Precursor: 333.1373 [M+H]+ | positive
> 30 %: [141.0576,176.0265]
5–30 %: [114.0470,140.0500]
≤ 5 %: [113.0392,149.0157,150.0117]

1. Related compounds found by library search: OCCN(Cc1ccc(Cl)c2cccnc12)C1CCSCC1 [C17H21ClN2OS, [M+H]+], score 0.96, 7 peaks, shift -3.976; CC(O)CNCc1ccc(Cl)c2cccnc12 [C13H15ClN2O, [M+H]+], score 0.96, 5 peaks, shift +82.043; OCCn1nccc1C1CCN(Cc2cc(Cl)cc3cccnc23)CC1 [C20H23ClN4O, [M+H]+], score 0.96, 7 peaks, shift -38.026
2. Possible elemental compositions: C13H18F2N4O4 (+1.2 ppm), C18H21ClN2O2 (+2.6 ppm), C12H23ClF2N2O4 (-4.3 ppm); 67 CHNOPSFCl formulas within 10 ppm
3. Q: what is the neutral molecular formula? C18H21ClN2O2
4. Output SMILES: c1(CN2CCCC(CC(=O)O)CC2)ccc(Cl)c2cccnc12
5. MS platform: Bruker timsTOF Pro 2
6. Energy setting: 60 eV
7. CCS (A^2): 174.7
